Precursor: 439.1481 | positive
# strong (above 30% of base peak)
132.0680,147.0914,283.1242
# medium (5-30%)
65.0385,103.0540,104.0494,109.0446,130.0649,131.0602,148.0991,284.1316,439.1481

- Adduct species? [M+H]+
- Formulas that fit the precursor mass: C16H19FN8O6 (-0.8 ppm), C24H23FN2O3S (-1.2 ppm), C25H27O3PS (-2.3 ppm), C13H26ClF3N6O3S (-4.4 ppm); 127 CHNOPSFCl formulas within 5 ppm
- Which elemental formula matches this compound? C24H23FN2O3S
- Note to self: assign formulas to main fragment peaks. 283.1242 C17H16FN2O+; 147.0914 C9H11N2+; 130.0649 C9H8N+; 109.0446 C7H6F+; 103.0540 C8H7+
- Top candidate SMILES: Cc1ccc(S(=O)(=O)N2CCCc3cc(NC(=O)Cc4ccc(F)cc4)ccc32)cc1
- Instrument: Orbitrap ID-X, MSn scans merged into one pseudo-MS2
- Energy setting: stepped or merged NCE 20/30/40/60
